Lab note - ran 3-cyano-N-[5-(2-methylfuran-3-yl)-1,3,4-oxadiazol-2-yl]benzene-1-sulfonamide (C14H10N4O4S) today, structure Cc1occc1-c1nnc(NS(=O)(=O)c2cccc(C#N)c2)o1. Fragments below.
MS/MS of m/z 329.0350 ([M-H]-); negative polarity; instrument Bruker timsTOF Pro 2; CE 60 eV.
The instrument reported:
<ms2>
<p mz="102.034" height="1.00" annotation="C7H4N-"/>
<p mz="103.968" height="0.07"/>
<p mz="115.031" height="0.09"/>
<p mz="118.030" height="0.18"/>
<p mz="142.041" height="0.33"/>
<p mz="165.997" height="0.02" annotation="C7H4NO2S-"/>
<p mz="206.003" height="0.19" annotation="C8H4N3O2S-"/>
</ms2>
Ion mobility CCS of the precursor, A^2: 174.3
